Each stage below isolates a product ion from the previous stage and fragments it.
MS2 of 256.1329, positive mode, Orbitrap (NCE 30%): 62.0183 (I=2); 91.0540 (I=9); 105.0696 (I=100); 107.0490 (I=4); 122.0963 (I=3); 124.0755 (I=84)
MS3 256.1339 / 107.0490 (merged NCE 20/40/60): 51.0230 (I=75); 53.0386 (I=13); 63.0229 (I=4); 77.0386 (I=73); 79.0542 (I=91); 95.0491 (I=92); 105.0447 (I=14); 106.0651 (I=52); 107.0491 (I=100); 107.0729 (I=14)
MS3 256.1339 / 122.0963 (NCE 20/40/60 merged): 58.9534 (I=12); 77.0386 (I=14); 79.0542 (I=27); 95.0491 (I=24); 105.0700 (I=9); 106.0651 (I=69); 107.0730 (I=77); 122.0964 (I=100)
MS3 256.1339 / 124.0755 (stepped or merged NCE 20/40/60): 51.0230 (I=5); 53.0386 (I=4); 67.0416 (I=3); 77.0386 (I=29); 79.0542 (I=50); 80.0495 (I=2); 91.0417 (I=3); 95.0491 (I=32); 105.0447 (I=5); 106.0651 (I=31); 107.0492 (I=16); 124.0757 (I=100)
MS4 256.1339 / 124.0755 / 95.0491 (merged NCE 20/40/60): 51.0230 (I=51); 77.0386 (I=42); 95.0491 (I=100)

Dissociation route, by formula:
C16H18NO2+, minus C9H11NO gives C7H7O+
C16H18NO2+, minus C8H6O2 gives C8H12N+
C16H18NO2+, minus C9H8O gives C7H10NO+, minus CH3N gives C6H7O+
1. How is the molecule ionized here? [M+H]+
2. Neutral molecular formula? C16H17NO2
3. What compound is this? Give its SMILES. Cc1ccc(O)c(NC(=O)CCc2ccccc2)c1
